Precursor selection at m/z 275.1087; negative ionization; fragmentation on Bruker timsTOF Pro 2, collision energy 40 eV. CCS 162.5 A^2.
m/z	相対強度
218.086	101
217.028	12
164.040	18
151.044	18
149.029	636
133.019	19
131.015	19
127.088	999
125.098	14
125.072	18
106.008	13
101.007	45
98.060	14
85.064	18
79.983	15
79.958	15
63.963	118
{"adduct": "[M-H]-", "formula": "C11H20N2O4S", "name": "N-(4,4-dimethyl-2-oxopyrrolidin-3-yl)-1-(oxolan-2-yl)methanesulfonamide", "smiles": "CC1(C)CNC(=O)C1NS(=O)(=O)CC1CCCO1"}
